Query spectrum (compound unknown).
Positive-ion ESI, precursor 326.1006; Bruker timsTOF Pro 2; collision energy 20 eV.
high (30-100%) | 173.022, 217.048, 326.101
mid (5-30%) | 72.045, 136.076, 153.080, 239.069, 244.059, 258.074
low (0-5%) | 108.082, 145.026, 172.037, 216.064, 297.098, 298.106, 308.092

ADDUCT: [M+H]+
FORMULA: C16H14F3NO3
SMILES: O=C(c1cccc(C(F)(F)F)c1)N1CCOC(c2ccco2)C1
NAME: 2-(furan-2-yl)-4-[3-(trifluoromethyl)benzoyl]morpholine
